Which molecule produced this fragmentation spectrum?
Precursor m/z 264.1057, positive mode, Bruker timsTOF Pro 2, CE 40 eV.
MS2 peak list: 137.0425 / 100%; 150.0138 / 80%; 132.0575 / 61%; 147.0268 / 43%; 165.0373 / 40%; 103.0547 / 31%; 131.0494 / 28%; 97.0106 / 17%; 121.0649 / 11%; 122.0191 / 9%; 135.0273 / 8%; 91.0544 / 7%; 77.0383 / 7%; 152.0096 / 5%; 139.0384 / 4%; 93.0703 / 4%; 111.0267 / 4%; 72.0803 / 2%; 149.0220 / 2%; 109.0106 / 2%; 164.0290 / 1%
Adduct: [M+H-NH3]+
Fragments: 165.0373 C9H9OS+, 150.0138 C8H6OS+, 147.0268 C9H7S+, 137.0425 C8H9S+, 97.0106 C5H5S+
Formula: C14H20N2O2S
Smiles: Cc1ccc(C2CC2C(=O)NCC(C)(C)C(N)=O)s1
Name: 2,2-dimethyl-3-{[2-(5-methylthiophen-2-yl)cyclopropyl]formamido}propanamide
